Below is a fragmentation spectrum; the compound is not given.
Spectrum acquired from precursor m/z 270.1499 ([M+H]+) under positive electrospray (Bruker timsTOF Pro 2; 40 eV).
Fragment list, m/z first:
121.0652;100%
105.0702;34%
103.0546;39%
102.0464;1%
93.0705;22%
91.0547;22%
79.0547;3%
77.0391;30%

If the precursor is [M+H]+, then M = 270.1499 - 1.0073 = 269.1426 Da.
Formula: C17H19NO2, +3.9 ppm, RDBE 9 (one of 17 candidates at 10 ppm).
With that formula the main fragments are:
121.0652 C8H9O+, loss of C9H11NO
105.0702 C8H9+, loss of C9H11NO2
103.0546 C8H7+, loss of C9H13NO2
93.0705 C7H9+, loss of C10H11NO2
91.0547 C7H7+, loss of C10H13NO2; benzyl/tropylium
77.0391 C6H5+, loss of C11H15NO2; phenyl
The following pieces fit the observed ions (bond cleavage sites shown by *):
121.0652 *CCc1ccc(O)cc1
105.0702 *Cc1ccc(C)cc1
103.0546 *Cc1ccc(C)cc1
93.0705 *c1ccc(C)cc1
Annotated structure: N-[2-(4-hydroxyphenyl)ethyl]-2-(4-methylphenyl)acetamide (C17H19NO2), Cc1ccc(CC(=O)NCCc2ccc(O)cc2)cc1
